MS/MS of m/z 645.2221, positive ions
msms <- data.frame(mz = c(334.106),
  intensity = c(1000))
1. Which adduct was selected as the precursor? [2M+Na]+
2. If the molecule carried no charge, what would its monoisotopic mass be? 311.1158
3. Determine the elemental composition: C18H17NO4
4. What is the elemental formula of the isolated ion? C36H34N2NaO8+
5. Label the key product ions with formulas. 334.106 C18H17NNaO4+
6. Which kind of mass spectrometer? Bruker timsTOF Pro 2
7. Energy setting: 40 eV
8. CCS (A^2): 247.3
